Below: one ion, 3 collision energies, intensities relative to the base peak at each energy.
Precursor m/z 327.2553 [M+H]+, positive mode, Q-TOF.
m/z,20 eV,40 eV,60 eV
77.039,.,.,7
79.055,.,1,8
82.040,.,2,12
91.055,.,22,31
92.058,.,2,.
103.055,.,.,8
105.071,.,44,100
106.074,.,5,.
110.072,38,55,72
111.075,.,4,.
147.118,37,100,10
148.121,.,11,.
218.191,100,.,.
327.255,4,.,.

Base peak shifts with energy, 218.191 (C15H24N+) first, then 105.071 (C8H9+) at the top of the ramp.
Label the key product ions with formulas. 218.191 C15H24N+, 147.118 C11H15+, 110.072 C5H8N3+, 105.071 C8H9+, 91.055 C7H7+, 82.040 C3H4N3+. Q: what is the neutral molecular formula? C20H30N4. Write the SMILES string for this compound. n12c(nnc1C(NCc1ccc(CC(C)C)cc1)C(C)C)CCC2.
